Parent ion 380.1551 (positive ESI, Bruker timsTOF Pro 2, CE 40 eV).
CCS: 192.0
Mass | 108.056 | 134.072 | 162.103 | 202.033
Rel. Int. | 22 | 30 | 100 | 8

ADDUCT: [M+H]+
CANDIDATE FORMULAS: C10H26ClN5O8 (+2.2 ppm), C20H21N5OS (+3.0 ppm), C18H23FN3O3P (+4.5 ppm), C13H28ClF2N3O3S (-7.8 ppm); 93 CHNOPSFCl formulas within 10 ppm
FORMULA: C20H21N5OS
FRAGMENTS: 202.033 C11H8NOS+, 162.103 C9H12N3+, 134.072 C7H8N3+, 108.056 C5H6N3+
GROUPS: amide; benzene ring; piperidine; thiazole; pyrimidine
SMILES: O=C(NC1CCCN(c2ncccn2)C1)c1csc(Cc2ccccc2)n1
